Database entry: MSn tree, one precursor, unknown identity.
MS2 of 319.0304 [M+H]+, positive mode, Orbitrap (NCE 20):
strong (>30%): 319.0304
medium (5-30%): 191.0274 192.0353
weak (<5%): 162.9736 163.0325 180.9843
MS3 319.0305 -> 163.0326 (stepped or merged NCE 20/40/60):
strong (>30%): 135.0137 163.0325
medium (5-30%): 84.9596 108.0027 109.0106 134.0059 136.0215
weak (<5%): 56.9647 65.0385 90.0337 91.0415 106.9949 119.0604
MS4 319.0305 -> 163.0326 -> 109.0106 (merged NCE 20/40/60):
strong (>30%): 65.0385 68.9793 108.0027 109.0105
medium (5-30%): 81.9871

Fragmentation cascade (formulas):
C15H12ClN2O2S+ -(C7H5ClO2)-> C8H7N2S+ -(C2H2N2)-> C6H5S+
Composition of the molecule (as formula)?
C15H11ClN2O2S
Annotated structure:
c1cc(OCC(=O)Nc2ccc3ncsc3c2)ccc1Cl
